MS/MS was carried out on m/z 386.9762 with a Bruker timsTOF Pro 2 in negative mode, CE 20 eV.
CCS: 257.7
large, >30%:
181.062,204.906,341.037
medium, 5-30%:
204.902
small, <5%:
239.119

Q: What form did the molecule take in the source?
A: [M-H]-
Q: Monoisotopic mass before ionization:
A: 387.9825
Q: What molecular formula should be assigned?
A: C14H14BrClN2O4
Q: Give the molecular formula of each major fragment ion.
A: 204.906 C6H3BrClO-, 181.062 C8H9N2O3-
Q: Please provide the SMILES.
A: CC(Oc1ccc(Cl)cc1Br)C(=O)NC1CCC(=O)NC1=O
